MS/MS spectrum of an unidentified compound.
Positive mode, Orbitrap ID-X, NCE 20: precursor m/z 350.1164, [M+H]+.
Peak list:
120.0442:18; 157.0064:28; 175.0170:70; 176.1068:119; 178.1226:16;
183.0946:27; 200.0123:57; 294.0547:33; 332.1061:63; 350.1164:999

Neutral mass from [M+H]+: 350.1164 - 1.0073 = 349.1091 Da.
Neutral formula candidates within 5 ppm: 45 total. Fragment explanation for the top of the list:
C15H21ClFNO5 -0.3 ppm, 92%
C14H21F2N3OS2 -0.8 ppm, 86%
C16H19N3O4S -1.4 ppm, 100%
C15H17FN5O2P -3.6 ppm, 94%
C13H20FN3O5S -4.7 ppm, 85%
No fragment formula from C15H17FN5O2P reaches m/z 157.0064, yet C16H19N3O4S explains it as C5H5N2O2S+.
On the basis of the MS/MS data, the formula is C16H19N3O4S (-1.4 ppm; 9 rings and double bonds).
Major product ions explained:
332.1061 C16H18N3O3S+, loss of water (H2O)
294.0547 C12H12N3O4S+, loss of butene (C4H8)
200.0123 C6H6N3O3S+, loss of C10H14O
176.1068 C11H14NO+, loss of C5H6N2O3S
175.0170 C5H7N2O3S+, loss of C11H13NO
Parts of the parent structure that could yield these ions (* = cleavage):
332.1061 *C(=O)CC1SC(NN=Cc2ccc(OCCCC)cc2)=NC1=O
294.0547 *Oc1ccc(C=NNC2=NC(=O)C(CC(=O)O)S2)cc1
200.0123 *C=NNC1=NC(=O)C(CC(=O)O)S1
176.1068 *N=Cc1ccc(OCCCC)cc1
Conclusion: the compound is CCCCOc1ccc(C=NNC2=NC(=O)C(CC(=O)O)S2)cc1, formula C16H19N3O4S.
Record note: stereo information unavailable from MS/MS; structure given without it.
